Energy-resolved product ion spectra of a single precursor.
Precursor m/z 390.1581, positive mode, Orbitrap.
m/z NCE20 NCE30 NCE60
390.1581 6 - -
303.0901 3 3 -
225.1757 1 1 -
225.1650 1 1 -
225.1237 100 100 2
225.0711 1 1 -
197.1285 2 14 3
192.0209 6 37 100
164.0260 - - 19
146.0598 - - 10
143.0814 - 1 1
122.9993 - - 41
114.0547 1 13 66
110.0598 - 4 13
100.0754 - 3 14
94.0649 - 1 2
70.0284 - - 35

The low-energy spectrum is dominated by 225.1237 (C11H17N2O3+), the high-energy spectrum by 192.0209 (C10H7ClNO+).
Fragmented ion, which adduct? [M+H]+
Label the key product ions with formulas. 225.1237 C11H17N2O3+; 197.1285 C10H17N2O2+; 192.0209 C10H7ClNO+; 164.0260 C9H7ClN+; 114.0547 C5H8NO2+; 110.0598 C6H8NO+; 100.0754 C5H10NO+; 70.0284 C3H4NO+
Candidate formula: C20H24ClN3O3
Structure, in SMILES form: Cn1c(C(=O)N2CCCC(C(=O)N3CCOCC3)C2)c(Cl)c2ccccc21
